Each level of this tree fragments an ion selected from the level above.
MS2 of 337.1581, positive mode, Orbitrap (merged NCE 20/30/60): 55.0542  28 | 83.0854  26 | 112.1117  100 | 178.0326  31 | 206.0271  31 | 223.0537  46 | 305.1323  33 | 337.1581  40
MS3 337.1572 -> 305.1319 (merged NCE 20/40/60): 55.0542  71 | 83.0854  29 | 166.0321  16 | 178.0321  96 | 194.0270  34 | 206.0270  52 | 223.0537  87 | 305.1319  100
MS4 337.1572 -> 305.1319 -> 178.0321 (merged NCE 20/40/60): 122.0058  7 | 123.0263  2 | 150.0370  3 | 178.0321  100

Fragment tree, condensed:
C17H25N2O3S+ -(CH4O)-> C16H21N2O2S+ -(C7H13NO)-> C9H8NOS+
Question: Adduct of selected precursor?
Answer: [M+H]+
Question: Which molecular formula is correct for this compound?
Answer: C17H24N2O3S
Question: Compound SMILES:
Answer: COC(=O)c1c(NC(=O)CNC2CCCCC2)sc2c1CCC2
